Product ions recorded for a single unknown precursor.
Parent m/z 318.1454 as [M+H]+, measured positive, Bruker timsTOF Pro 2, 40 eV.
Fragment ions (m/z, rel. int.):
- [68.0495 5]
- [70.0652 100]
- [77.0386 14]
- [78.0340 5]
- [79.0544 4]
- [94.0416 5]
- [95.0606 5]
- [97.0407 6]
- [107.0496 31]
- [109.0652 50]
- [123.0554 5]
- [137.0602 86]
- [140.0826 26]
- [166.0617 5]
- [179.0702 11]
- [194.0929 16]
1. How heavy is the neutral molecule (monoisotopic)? 317.1376
2. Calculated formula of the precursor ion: C16H20N3O4+
3. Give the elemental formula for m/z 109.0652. C7H9O+
4. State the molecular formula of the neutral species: C16H19N3O4
5. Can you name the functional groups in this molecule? amide; methoxy; benzene ring; pyrrolidine
6. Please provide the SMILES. C1CCN(C(=O)CCOc2ccc(OC)cc2)C1c1ncon1
